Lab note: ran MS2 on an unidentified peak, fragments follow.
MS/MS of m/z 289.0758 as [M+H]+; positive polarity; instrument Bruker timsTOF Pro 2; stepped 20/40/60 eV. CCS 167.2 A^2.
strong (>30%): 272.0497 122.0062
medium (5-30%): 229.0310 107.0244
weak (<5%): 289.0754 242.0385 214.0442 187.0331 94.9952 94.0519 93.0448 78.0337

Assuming [M+H]+, subtracting the adduct gives 289.0758 - 1.0073 = 288.0685 Da for the neutral.
Formula: C13H12N4O2S, +1.5 ppm, RDBE 10 (one of 50 candidates at 10 ppm).
Diagnostic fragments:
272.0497 C13H10N3O2S+, loss of ammonia (H3N)
214.0442 C11H8N3S+, loss of C2H5NO2
122.0062 C6H4NS+, loss of C7H9N3O2
107.0244 C5H3N2O+, loss of C8H10N2OS
Substructure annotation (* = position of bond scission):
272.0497 *C(=O)c1cc(NCc2cc(C#N)cs2)cnc1OC
214.0442 *c1cc(NCc2cc(C#N)cs2)cnc1*
122.0062 *Cc1cc(C#N)cs1
Spectrum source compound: c1(CNc2cnc(OC)c(C(N)=O)c2)cc(C#N)cs1, C13H12N4O2S.
Some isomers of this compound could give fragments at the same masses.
